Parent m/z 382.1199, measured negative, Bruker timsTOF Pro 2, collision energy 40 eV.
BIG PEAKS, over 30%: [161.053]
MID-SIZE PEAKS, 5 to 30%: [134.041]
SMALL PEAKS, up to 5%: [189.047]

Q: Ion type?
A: [M-H]-
Q: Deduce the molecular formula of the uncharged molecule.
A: C20H18FN3O4
Q: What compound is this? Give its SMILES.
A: c1(CC(CO)NC(=O)C(=O)Nc2cnc3c(F)cccc3c2)ccc(O)cc1
Q: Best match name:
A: N'-(8-fluoroquinolin-3-yl)-N-[(2R)-1-hydroxy-3-(4-hydroxyphenyl)propan-2-yl]ethanediamide
